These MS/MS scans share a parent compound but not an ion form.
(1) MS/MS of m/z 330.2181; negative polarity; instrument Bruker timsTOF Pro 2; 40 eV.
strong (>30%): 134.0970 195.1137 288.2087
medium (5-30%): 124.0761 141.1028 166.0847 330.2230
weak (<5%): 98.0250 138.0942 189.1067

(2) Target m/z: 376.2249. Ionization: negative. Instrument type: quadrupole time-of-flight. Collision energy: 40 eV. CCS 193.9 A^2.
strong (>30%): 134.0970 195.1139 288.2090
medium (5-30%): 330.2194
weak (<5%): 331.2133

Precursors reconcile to 331.2254 from 330.2181 as [M-H]-, 331.2267 from 376.2249 as [M+HCOO]-.
{"formula": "C19H29N3O2", "fragments": "from the [M-H]- precursor, 288.2087 C17H26N3O-, 195.1137 C10H15N2O2-, 141.1028 C7H13N2O-, 134.0970 C9H12N-, 124.0761 C7H10NO-", "name": "(2R)-3-cyclobutyl-2-acetamido-N-[2-methyl-2-(3-methylpyridin-2-yl)propyl]propanamide", "smiles": "CC(=O)NC(CC1CCC1)C(=O)NCC(C)(C)c1ncccc1C"}
